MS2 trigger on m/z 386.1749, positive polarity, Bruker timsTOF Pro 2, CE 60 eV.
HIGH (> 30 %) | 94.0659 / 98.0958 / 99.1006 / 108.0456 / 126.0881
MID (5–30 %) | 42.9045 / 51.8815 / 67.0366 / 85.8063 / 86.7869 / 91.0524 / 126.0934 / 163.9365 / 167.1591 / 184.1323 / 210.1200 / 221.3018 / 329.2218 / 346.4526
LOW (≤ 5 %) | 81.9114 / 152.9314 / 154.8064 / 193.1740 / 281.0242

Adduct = [M+H]+
Formula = C17H27N3O5S
Smiles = CN(C)C(=O)C1CCS(=O)(=O)C12CN(C(=O)CN1CCCCCC1=O)C2
Name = N,N-dimethyl-5,5-dioxo-2-[2-(2-oxoazepan-1-yl)acetyl]-5lambda6-thia-2-azaspiro[3.4]octane-8-carboxamide
